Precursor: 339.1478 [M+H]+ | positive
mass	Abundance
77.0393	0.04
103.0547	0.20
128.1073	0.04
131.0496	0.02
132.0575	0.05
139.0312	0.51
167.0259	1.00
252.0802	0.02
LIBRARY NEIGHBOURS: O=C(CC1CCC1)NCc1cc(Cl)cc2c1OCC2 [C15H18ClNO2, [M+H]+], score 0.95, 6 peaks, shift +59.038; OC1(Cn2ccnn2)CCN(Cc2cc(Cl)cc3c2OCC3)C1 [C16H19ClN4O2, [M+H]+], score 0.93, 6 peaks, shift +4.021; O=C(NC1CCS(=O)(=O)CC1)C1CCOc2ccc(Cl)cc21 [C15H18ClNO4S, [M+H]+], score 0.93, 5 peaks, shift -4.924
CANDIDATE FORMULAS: C10H22F4N4O2S (+1.7 ppm), C17H23ClN2O3 (+2.4 ppm), C10H20ClFN8O2 (+6.9 ppm), C13H19FN8S (-9.5 ppm); 54 CHNOPSFCl formulas within 10 ppm
FORMULA: C17H23ClN2O3
DIAGNOSTIC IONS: 77.0393 = phenyl
RDBE: 7
SMILES: CC(CN1CCOCC1)NC(=O)Cc1cc(Cl)cc2c1OCC2
INSTRUMENT: Bruker timsTOF Pro 2
COLLISION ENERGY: 60 eV
CCS: 177.1
